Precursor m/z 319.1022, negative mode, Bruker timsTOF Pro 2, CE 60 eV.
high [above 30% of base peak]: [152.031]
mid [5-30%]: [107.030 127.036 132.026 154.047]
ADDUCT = [M-H]-
FRAGMENTS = 154.047 C8H6F2N-; 152.031 C8H4F2N-; 107.030 C7H4F-
FORMULA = C15H14F2N4O2
GROUPS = amide, benzene ring, pyrazole, aryl fluoride
SMILES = Cc1cc(NC(=O)C(=O)N2CCc3c(F)cc(F)cc32)nn1C
